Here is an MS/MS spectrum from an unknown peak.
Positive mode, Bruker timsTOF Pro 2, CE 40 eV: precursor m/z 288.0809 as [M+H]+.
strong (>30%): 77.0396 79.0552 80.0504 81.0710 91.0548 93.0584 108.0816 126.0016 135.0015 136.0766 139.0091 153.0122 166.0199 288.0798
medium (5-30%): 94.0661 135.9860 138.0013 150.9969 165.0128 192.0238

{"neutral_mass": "287.0728", "precursor_ion": "C14H14N3O2S+", "fragments": "166.0199 C7H6N2OS+, 153.0122 C6H5N2OS+, 136.0766 C8H10NO+, 135.0015 C6H3N2S+, 108.0816 C7H10N+, 94.0661 C6H8N+, 93.0584 C6H7N+, 80.0504 C5H6N+", "formula": "C14H13N3O2S", "rdbe": "10", "groups": "thiophene, pyrimidine", "smiles": "O=c1c2sccc2ncn1Cc1noc2c1CCCC2", "name": "3-[(4,5,6,7-tetrahydro-1,2-benzoxazol-3-yl)methyl]-3H,4H-thieno[3,2-d]pyrimidin-4-one"}
